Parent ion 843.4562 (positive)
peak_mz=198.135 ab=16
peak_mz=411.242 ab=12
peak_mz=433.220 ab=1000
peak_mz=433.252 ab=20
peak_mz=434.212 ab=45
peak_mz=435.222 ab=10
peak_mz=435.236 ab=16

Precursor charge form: [2M+Na]+. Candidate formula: C23H30N4O3. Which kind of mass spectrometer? Bruker timsTOF Pro 2. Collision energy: 40 eV. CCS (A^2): 282.8.
